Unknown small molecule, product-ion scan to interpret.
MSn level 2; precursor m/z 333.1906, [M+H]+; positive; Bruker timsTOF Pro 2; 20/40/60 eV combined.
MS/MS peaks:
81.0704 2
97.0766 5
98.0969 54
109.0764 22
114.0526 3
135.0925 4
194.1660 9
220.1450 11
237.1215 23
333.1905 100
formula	C15H23F3N4O
smiles	C1CCCC(c2c(C)n[nH]c2C)N(C(=O)NCCC(F)(F)F)C1
name	2-(3,5-dimethyl-1H-pyrazol-4-yl)-N-(3,3,3-trifluoropropyl)azepane-1-carboxamide
